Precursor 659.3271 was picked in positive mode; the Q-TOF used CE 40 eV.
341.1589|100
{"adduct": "[2M+Na]+", "formula": "C16H22N4O3", "fragments": "341.1589 C16H22N4NaO3+"}
